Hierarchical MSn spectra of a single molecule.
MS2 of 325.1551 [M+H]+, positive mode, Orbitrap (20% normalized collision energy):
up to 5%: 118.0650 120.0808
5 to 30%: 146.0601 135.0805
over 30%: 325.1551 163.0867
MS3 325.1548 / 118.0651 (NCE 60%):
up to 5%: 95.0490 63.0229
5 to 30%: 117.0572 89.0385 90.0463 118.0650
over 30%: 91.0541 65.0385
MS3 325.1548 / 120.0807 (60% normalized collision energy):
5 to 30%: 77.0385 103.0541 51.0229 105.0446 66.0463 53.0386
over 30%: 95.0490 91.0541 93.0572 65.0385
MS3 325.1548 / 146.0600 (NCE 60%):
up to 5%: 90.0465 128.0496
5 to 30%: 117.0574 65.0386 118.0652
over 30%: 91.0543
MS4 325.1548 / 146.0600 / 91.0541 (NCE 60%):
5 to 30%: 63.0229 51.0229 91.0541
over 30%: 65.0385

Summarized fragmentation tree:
C19H21N2O3+, minus C11H13NO3 gives C8H8N+
C19H21N2O3+, minus C11H11NO3 gives C8H10N+
C19H21N2O3+, minus C10H13NO2 gives C9H8NO+, minus C2HNO gives C7H7+
FORMULA: C19H20N2O3
SMILES: COc1cc(CC(=O)Nc2cccc3c2CCNC3=O)ccc1C
NAME: 2-(3-methoxy-4-methylphenyl)-N-(1-oxo-1,2,3,4-tetrahydroisoquinolin-5-yl)acetamide
